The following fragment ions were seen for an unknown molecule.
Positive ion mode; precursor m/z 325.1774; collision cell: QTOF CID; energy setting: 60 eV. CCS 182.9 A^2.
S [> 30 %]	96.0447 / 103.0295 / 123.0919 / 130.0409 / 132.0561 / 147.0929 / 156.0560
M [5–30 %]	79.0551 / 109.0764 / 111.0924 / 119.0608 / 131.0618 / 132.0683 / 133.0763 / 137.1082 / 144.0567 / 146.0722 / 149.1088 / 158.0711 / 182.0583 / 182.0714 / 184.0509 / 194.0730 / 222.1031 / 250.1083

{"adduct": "[M+H]+", "fragments": "156.0560 C9H6N3+; 147.0929 C9H11N2+; 146.0722 C8H8N3+; 132.0561 C7H6N3+; 130.0409 C7H4N3+; 123.0919 C7H11N2+; 103.0295 C6H3N2+; 96.0447 C5H6NO+", "formula": "C17H20N6O", "smiles": "Cc1nn(C)c(C)c1C1C(Nc2ccc(C#N)cn2)CC(=O)N1C", "name": "6-{[(2S,3R)-1-methyl-5-oxo-2-(1,3,5-trimethyl-1H-pyrazol-4-yl)pyrrolidin-3-yl]amino}pyridine-3-carbonitrile"}
